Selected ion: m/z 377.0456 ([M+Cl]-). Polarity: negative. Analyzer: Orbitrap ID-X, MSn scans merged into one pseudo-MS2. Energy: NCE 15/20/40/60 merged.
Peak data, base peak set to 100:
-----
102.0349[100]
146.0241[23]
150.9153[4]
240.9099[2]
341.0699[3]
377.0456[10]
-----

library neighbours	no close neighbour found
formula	C18H15ClN2O3
groups	ester, amide, nitrile, benzene ring, aryl chloride
smiles	N#Cc1ccc(C(=O)OCC(=O)NCCc2ccc(Cl)cc2)cc1
